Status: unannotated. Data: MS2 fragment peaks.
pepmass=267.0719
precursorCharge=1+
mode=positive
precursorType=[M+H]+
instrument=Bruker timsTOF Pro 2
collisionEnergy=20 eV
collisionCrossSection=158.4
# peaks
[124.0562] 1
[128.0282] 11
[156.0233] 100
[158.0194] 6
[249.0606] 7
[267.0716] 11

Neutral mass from [M+H]+: 267.0719 - 1.0073 = 266.0646 Da.
33 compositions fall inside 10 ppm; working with C11H11FN4OS (+3.2 ppm; RDBE 8).
Formulas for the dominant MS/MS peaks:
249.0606 C11H10FN4S+, loss of water (H2O)
156.0233 C5H6N3OS+, loss of C6H6FN
128.0282 C4H6N3S+, loss of C7H6FNO
Substructure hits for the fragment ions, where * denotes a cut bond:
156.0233 *C(=O)CSc1nncn1C
128.0282 *CSc1nncn1C
Note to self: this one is c1nnc(SCC(=O)Nc2ccc(F)cc2)n1C, C11H11FN4OS.
